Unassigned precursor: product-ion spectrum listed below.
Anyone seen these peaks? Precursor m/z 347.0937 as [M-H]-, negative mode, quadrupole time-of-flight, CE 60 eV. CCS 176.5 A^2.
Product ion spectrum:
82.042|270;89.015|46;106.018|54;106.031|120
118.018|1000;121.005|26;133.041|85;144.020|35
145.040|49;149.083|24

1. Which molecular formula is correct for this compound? C14H16N6O3S
2. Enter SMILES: Cc1nc2n(n1)CCCC2NS(=O)(=O)c1cnc2onc(C)c2c1
